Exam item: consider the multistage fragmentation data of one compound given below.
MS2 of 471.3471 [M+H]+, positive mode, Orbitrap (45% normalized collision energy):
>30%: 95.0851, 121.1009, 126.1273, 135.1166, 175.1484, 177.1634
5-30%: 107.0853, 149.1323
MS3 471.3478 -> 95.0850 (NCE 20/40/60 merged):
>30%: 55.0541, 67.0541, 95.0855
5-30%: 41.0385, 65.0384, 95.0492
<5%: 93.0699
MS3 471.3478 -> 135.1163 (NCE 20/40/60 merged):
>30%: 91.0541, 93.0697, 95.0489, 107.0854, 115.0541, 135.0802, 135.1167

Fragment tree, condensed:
C30H47O4+ -(C23H36O4)-> C7H11+
C30H47O4+ -(C20H32O4)-> C10H15+
Question: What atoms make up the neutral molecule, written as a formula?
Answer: C30H46O4
Question: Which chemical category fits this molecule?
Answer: Lipids and lipid-like molecules > Prenol lipids > Triterpenoids
Question: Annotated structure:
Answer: CC1(C(=O)O)CCC2(C)CCC3(C)C(=CC(=O)C4C5(C)CCC(O)C(C)(C)C5CCC43C)C2C1
